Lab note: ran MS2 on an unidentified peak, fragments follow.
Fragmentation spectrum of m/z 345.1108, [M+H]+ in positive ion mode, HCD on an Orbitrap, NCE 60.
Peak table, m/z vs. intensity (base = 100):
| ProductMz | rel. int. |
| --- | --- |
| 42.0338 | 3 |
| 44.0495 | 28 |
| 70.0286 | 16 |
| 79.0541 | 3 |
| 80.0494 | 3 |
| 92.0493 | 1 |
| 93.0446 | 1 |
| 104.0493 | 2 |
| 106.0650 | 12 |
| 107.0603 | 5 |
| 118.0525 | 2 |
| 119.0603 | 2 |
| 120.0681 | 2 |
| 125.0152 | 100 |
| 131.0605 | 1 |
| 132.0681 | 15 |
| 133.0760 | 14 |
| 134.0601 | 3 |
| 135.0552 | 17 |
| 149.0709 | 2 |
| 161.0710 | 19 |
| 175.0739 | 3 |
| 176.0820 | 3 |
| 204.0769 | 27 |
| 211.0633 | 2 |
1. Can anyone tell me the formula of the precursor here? C17H18ClN4O2+
2. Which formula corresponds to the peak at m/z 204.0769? C10H10N3O2+
3. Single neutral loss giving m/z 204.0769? C7H8ClN
4. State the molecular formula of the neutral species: C17H17ClN4O2
5. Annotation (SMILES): O=C(NCCn1cc(-c2ccoc2)cn1)NCc1ccc(Cl)cc1
